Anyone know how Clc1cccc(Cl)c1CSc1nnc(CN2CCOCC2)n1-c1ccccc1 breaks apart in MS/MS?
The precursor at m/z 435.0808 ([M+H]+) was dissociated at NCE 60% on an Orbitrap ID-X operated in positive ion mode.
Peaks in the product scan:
strong (>30%): 100.0755 [C5H10NO+] 158.9762 [C7H5Cl2+]
medium (5-30%): 56.0493 [C3H6N+] 70.0649 [C4H8N+]
weak (<5%): 72.0805 [C4H10N+] 280.0638 298.0204 [C15H9ClN3S+] 312.0360 [C16H11ClN3S+] 313.0437
